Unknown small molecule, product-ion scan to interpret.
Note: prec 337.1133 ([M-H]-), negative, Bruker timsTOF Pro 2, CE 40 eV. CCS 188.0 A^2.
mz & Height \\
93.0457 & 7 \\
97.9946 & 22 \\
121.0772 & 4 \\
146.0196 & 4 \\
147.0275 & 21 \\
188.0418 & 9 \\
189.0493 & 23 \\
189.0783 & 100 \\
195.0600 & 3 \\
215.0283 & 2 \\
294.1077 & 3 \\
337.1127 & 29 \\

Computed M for [M-H]-: 337.1133 + 1.0073 = 338.1206
A 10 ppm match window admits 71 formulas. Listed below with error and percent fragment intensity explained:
C10H20ClFN8S +0.5 ppm, 87%
C18H18N4OS +1.3 ppm, 100%
C10H14N10O4 +1.9 ppm, 89%
C15H19FN4O2S -2.1 ppm, 100%
Rather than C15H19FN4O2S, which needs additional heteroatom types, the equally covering C18H18N4OS is selected (+1.3 ppm, RDBE 12).
The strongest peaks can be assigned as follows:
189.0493 C10H9N2S-, loss of C8H8N2O
188.0418 C10H8N2S-, loss of C8H9N2O
121.0772 C7H9N2-, loss of C11H8N2OS
97.9946 C3H2N2S-, loss of C15H15N2O
Substructures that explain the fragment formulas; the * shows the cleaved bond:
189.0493 *Nc1nc(Cc2ccccc2)cs1
188.0418 *Nc1nc(Cc2ccccc2)cs1
121.0772 *c1cncnc1C(C)C
97.9946 *Nc1nc(*)cs1
ID: CC(C)c1ncncc1C(=O)Nc1nc(Cc2ccccc2)cs1  FORMULA: C18H18N4OS
